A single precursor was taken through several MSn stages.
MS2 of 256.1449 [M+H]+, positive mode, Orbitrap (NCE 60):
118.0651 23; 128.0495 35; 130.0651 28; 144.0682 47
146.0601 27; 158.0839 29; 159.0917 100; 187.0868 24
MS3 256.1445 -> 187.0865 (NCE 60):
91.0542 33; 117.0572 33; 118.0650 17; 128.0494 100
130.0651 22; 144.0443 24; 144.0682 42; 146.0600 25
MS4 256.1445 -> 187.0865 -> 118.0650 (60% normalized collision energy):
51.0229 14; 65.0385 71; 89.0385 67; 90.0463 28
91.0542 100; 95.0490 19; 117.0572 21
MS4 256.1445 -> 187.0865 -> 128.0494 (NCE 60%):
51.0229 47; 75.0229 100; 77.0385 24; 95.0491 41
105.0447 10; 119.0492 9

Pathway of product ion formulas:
C15H18N3O+ -(C4H7N)-> C11H11N2O+ -(C2H5NO)-> C9H6N+
FORMULA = C15H17N3O
SMILES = CNc1cc(C(=O)N2CCCC2)c2ccccc2n1
